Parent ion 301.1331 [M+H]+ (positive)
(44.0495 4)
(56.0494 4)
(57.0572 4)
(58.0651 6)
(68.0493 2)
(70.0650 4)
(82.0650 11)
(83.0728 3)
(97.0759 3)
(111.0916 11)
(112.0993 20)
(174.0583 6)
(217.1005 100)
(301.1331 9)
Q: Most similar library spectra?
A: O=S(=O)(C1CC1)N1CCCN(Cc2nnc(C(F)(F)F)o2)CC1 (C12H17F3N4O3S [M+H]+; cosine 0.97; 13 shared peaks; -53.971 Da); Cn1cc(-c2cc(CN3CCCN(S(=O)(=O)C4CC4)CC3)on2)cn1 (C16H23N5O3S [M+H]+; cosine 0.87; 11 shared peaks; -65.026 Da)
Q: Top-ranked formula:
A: C12H20N4O3S
Q: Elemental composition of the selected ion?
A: C12H21N4O3S+
Q: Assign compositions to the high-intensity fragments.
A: 217.1005 C9H17N2O2S+; 174.0583 C7H12NO2S+; 112.0993 C6H12N2+; 111.0916 C6H11N2+; 82.0650 C5H8N+; 70.0650 C4H8N+; 58.0651 C3H8N+; 44.0495 C2H6N+
Q: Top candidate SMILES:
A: Cc1nc(CN2CCCN(S(=O)(=O)C3CC3)CC2)no1
Q: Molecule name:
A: 1-(cyclopropanesulfonyl)-4-[(5-methyl-1,2,4-oxadiazol-3-yl)methyl]-1,4-diazepane
Q: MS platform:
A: Orbitrap ID-X
Q: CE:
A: merged NCE 20/30/60
